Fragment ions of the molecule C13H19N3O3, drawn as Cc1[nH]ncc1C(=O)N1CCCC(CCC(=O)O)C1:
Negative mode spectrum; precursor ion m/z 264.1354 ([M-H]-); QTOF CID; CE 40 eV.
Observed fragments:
+++ > 30 %: 156.1031 | ++ 5–30 %: 220.1459 179.1183 81.0460 | + ≤ 5 %: 109.0407 108.0325 93.0089 65.9990
